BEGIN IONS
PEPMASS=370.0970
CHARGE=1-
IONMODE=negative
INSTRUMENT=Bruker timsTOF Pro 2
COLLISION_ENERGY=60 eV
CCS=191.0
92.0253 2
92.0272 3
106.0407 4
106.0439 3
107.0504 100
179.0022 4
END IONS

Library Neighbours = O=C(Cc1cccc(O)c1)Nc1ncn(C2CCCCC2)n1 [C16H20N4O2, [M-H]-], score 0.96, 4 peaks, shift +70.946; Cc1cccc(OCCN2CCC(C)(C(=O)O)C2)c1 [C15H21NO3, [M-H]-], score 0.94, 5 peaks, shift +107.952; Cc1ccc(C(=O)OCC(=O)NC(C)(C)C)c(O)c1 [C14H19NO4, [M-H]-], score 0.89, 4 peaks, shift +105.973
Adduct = [M-H]-
Formula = C19H18ClN3O3
Fragments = 179.0022 C8H4ClN2O-; 107.0504 C7H7O-
Groups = amide, benzene ring, pyrimidine, aryl chloride
Smiles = c12cc(Cl)ccc1ncn(CC(=O)NCCOc1cccc(C)c1)c2=O
